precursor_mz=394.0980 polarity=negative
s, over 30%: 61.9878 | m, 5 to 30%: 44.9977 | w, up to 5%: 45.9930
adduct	[M+HCOO]-
formula	C18H15N5OS
instrument	Orbitrap ID-X
collision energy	NCE 60%
